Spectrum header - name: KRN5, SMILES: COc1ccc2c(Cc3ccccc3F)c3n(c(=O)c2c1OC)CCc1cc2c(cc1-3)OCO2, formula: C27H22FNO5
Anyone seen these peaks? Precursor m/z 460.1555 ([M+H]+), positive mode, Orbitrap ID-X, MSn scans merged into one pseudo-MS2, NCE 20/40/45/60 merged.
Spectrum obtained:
- HIGH [>30%]: 460.1555 445.1320 430.1085 402.1140 109.0447
- MID [5-30%]: 416.1299 387.0904 321.0631 293.0686 292.0610 176.0707 119.0853 91.0542
- LOW [<5%]: 336.0866 332.0914 264.0659
